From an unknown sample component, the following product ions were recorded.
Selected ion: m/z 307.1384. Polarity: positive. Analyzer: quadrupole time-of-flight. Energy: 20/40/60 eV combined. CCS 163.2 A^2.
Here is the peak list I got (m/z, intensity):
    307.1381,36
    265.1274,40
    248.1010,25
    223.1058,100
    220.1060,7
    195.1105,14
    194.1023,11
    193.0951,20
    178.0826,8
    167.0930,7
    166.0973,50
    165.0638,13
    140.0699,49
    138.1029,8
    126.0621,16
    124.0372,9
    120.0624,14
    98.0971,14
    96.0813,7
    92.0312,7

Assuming [M+H]+, subtracting the adduct gives 307.1384 - 1.0073 = 306.1311 Da for the neutral.
Mass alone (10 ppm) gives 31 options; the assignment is C12H17F3N4O2, error +2.5 ppm, RDBE 5.
Breaking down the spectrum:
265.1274 C10H16F3N4O+, loss of C2H2O
223.1058 C9H14F3N2O+, loss of C3H4N2O
195.1105 C8H14F3N2+, loss of C4H4N2O2
193.0951 C8H12F3N2+, loss of C4H6N2O2
166.0973 C8H12N3O+, loss of C4H6F3NO
120.0624 C5H8F2N+, loss of C7H10FN3O2
98.0971 C6H12N+, loss of C6H6F3N3O2
The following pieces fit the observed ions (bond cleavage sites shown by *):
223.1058 *C(=O)N1CC(C)N(CC(F)(F)F)C(C)C1
195.1105 *N1CC(C)N(CC(F)(F)F)C(C)C1
193.0951 *N1CC(C)N(CC(F)(F)F)C(C)C1
ID: Cc1nc(C(=O)N2CC(C)N(CC(F)(F)F)C(C)C2)no1  FORMULA: C12H17F3N4O2
